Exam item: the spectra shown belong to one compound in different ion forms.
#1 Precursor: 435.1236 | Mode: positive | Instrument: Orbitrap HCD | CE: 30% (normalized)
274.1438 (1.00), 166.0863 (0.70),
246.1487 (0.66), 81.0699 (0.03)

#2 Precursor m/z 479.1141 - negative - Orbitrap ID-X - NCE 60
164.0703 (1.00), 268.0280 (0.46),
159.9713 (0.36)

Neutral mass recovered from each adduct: 434.1163 from 435.1236 as [M+H]+, 434.1159 from 479.1141 as [M+HCOO]-.
Q: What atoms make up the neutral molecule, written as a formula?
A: C22H24Cl2N2O3
Q: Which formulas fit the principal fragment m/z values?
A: from the [M+H]+ precursor, 274.1438 C16H20NO3+; 246.1487 C15H20NO2+; 166.0863 C9H12NO2+
Q: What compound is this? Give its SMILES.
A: O=C(Nc1ccc(Cl)c(Cl)c1)C1CCC(N2C(=O)C3C4CCC(C4)C3C2=O)CC1
